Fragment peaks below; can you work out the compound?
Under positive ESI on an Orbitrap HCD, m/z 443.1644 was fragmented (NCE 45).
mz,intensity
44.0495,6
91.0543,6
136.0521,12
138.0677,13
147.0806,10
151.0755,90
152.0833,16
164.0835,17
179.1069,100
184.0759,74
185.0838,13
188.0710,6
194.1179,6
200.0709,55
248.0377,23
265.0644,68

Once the [M+H]+ adduct is accounted for, M = 443.1644 - 1.0073 = 442.1571 Da.
Candidate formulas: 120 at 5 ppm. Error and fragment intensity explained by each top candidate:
C16H26N8O3S2 +0.4 ppm, 100%
C18H21F3N6O4 -1.2 ppm, 100%
C23H26N2O5S +2.0 ppm, 100%
Both C23H26N2O5S and C16H26N8O3S2 account for the product ions equally. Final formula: C23H26N2O5S (+2.0 ppm, RDBE 12).
With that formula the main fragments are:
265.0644 C12H13N2O3S+, loss of C11H14O2
248.0377 C12H10NO3S+, loss of C11H17NO2
184.0759 C12H10NO+, loss of C11H17NO4S
179.1069 C11H15O2+, loss of C12H12N2O3S
164.0835 C10H12O2+, loss of C13H15N2O3S
152.0833 C9H12O2+, loss of C14H15N2O3S
151.0755 C9H11O2+, loss of C14H16N2O3S
138.0677 C8H10O2+, loss of C15H17N2O3S
136.0521 C8H8O2+, loss of C15H19N2O3S
Substructure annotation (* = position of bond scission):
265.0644 *NS(=O)(=O)c1cc2c3c(c1)c(C)cc(=O)n3CC2
248.0377 *S(=O)(=O)c1cc2c3c(c1)c(C)cc(=O)n3CC2
184.0759 *c1cc2c3c(c1)c(C)cc(=O)n3CC2
179.1069 *C(C)Cc1ccc(OC)c(OC)c1
The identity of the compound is COc1ccc(CC(C)NS(=O)(=O)c2cc3c4c(c2)c(C)cc(=O)n4CC3)cc1OC, formula C23H26N2O5S.
